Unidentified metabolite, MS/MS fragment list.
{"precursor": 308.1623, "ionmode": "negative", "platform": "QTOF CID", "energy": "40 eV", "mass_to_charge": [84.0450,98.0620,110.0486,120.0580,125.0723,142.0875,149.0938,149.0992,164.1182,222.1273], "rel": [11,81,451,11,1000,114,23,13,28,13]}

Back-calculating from [M-H]-, 308.1623 + 1.0073 yields a neutral mass of 309.1696 Da.
The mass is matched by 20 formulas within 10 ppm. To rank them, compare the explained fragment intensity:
C15H23N3O4 +2.3 ppm, 100%
C9H24N7O3P +5.7 ppm, 100%
C13H20FN7O -5.7 ppm, 100%
Parsimony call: C15H23N3O4 (+2.3 ppm, RDBE 6) beats C9H24N7O3P, which covers the fragments equally but needs more heteroatom kinds.
Working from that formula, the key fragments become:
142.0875 C7H12NO2-, loss of C8H10N2O2
125.0723 C6H9N2O-, loss of C9H13NO3
110.0486 C5H6N2O-, loss of C10H16NO3
98.0620 C5H8NO-, loss of C10H14N2O3
Substructures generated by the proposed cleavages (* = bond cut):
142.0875 *N(CC(C)C(=O)O)C1CC1
125.0723 *Oc1c(C)nn(C)c1C
These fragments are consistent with 3-{N-cyclopropyl-2-[(1,3,5-trimethyl-1H-pyrazol-4-yl)oxy]acetamido}-2-methylpropanoic acid, C15H23N3O4 (C(Oc1c(C)nn(C)c1C)C(=O)N(CC(C)C(=O)O)C1CC1).
